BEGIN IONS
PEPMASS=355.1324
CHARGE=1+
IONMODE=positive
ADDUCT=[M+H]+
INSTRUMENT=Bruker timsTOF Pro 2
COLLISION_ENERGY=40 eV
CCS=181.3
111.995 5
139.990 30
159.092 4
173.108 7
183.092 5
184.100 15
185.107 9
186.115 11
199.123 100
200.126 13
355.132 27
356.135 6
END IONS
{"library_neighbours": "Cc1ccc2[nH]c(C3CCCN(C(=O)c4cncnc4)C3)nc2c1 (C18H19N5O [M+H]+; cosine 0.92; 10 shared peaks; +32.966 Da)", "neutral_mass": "354.1247", "formula": "C19H19ClN4O", "fragments": "199.123 C13H15N2+, 186.115 C12H14N2+, 185.107 C12H13N2+, 184.100 C12H12N2+, 183.092 C12H11N2+, 173.108 C11H13N2+, 139.990 C6H3ClNO+, 111.995 C5H3ClN+", "smiles": "Cc1ccc2[nH]c(C3CCCN(C(=O)c4ccncc4Cl)C3)nc2c1"}
